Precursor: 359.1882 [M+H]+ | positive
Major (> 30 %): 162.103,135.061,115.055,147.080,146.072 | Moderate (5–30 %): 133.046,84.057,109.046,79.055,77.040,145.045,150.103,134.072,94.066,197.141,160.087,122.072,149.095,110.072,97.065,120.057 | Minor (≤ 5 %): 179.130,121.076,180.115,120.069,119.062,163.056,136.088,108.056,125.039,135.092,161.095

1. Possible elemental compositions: C19H23FN4O2 (+1.2 ppm), C9H21F3N10O2 (+2.3 ppm), C11H22N10O4 (-4.5 ppm), C14H32ClN2O4P (+5.9 ppm); 60 CHNOPSFCl formulas within 10 ppm
2. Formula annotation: C19H23FN4O2
3. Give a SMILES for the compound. Cn1cnnc1C1CC(O)C(CNC(=O)CC=Cc2ccc(F)cc2)C1
4. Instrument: Bruker timsTOF Pro 2
5. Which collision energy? 60 eV
6. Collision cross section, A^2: 192.4
